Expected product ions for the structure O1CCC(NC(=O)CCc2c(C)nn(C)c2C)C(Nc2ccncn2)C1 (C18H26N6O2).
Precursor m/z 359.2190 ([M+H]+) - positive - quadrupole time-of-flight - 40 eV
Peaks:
<mz_array>123.0921 195.1244 178.0978 96.0560 165.1025 148.0873 83.0491 108.0557 163.1234 359.2201 160.0875 164.1182</mz_array>
<intensity_array>1.000 0.335 0.188 0.068 0.054 0.053 0.052 0.049 0.045 0.041 0.026 0.023</intensity_array>
<ann>"C7H11N2+" "C9H15N4O+" "C9H12N3O+" "C4H6N3+" "C9H13N2O+" "C8H10N3+" "C5H7O+" "C5H6N3+" "" "C18H27N6O2+" "C9H10N3+" "C9H14N3+"</ann>
Collision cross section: 181.9
